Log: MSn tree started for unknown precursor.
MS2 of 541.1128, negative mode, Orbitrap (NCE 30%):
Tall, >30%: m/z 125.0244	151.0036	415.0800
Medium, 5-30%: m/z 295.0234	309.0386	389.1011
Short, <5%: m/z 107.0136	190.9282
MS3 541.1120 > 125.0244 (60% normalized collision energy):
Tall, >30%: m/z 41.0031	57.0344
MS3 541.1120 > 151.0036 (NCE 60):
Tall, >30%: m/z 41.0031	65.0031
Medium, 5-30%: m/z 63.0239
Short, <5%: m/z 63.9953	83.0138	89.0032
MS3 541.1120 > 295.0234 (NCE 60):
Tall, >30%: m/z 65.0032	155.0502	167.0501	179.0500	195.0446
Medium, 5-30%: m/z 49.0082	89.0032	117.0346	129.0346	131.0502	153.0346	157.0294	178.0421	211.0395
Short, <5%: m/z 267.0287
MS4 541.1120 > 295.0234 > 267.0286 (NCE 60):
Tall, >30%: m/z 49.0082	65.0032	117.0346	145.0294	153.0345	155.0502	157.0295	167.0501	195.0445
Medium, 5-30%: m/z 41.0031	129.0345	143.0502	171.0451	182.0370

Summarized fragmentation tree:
C30H21O10- -(C24H16O7)-> C6H5O3-
C30H21O10- -(C23H18O6)-> C7H3O4-
C30H21O10- -(C14H14O4)-> C16H7O6- -(CO)-> C15H7O5-
Which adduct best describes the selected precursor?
[M-H]-
Based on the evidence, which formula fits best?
C30H22O10
Biosynthetic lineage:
Shikimates and Phenylpropanoids / Flavonoids
Propose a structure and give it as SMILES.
c12c(O)cc(O)cc1OC(c1ccc(O)cc1)C(c1c(O)cc(O)c3c1OC(c1ccc(O)cc1)CC3=O)C2=O
